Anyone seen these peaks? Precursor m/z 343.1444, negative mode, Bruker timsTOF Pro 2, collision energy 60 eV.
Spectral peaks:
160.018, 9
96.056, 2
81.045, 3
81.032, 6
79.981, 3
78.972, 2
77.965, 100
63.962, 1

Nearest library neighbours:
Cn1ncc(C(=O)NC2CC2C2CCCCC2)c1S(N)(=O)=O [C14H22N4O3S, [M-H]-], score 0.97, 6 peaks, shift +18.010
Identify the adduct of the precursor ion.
[M-H]-
Which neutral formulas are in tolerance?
C14H24N4O4S (-0.4 ppm), C15H25F4O2P (-3.4 ppm), C17H20N4O4 (+9.4 ppm); 62 CHNOPSFCl formulas within 10 ppm
Anyone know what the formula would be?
C14H24N4O4S
Report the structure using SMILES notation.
COCC1(CNC(=O)c2cnn(C)c2S(N)(=O)=O)CCCCC1
Can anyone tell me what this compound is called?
N-{[1-(methoxymethyl)cyclohexyl]methyl}-1-methyl-5-sulfamoyl-1H-pyrazole-4-carboxamide
